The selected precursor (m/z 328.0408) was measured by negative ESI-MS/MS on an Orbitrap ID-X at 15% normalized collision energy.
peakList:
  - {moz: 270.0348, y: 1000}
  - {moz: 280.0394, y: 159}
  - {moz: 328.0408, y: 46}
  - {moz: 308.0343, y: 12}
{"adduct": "[M-H]-", "candidate_formulas": "C12H12FN3O5S (-0.3 ppm), C10H14F2NO7P (+1.5 ppm), C15H17ClFNS2 (+1.8 ppm), C11H10F2N5O3P (-2.6 ppm); 44 CHNOPSFCl formulas within 5 ppm", "formula": "C12H12FN3O5S", "fragments": "280.0394 C11H10N3O4S-; 270.0348 C10H9FN3O3S-", "smiles": "Cn1ccc(NS(=O)(=O)c2ccc(OCC(=O)O)c(F)c2)n1"}
